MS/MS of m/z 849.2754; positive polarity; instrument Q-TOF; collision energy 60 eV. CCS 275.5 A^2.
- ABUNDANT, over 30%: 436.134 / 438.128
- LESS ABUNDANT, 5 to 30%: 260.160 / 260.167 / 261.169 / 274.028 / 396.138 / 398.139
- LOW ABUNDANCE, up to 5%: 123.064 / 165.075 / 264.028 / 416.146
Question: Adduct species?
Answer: [2M+Na]+
Question: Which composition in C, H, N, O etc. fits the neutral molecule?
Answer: C20H28ClNO4S
Question: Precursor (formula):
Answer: C40H56Cl2N2NaO8S2+
Question: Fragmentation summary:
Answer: 260.167 C13H26NO2S+, 260.160 C14H23NNaO2+
Question: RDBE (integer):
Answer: 7
Question: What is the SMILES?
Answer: CC(C)(C(=O)NCC1CCC2(CCCCC2)O1)S(=O)(=O)c1ccc(Cl)cc1
